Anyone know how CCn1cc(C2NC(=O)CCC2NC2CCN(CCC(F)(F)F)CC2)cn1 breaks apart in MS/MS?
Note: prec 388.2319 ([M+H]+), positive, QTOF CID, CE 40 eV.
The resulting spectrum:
INTENSE, > 30 %	178.084 [C8H11F3N+] 180.100 [C8H13F3N+]
MODERATE, 5–30 %	124.037 [C4H5F3N+] 126.053 [C4H7F3N+] 152.069 [C6H9F3N+]
FAINT, ≤ 5 %	192.113 [C10H14N3O+]
CCS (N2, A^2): 188.9
